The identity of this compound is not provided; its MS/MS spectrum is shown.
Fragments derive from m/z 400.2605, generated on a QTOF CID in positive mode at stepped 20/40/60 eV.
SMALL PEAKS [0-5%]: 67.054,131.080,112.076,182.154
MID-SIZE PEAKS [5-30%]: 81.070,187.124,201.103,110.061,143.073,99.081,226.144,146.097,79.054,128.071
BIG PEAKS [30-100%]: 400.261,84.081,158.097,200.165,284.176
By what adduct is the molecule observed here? [M+H]+. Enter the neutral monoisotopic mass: 399.2522. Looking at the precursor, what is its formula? C23H34N3O3+. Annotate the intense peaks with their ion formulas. 284.176 C17H22N3O+, 201.103 C12H13N2O+, 200.165 C11H22NO2+, 187.124 C12H15N2+, 158.097 C11H12N+, 110.061 C6H8NO+, 84.081 C5H10N+, 81.070 C6H9+. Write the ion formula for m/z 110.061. C6H8NO+. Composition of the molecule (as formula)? C23H33N3O3. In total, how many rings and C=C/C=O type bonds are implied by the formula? 9. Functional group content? urea, benzene ring, indole, piperidine. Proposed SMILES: Cc1cccc2c(CCNC(=O)N3CCC(OCC4CCCCO4)CC3)c[nH]c12. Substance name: N-[2-(7-methyl-1H-indol-3-yl)ethyl]-4-[(oxan-2-yl)methoxy]piperidine-1-carboxamide.
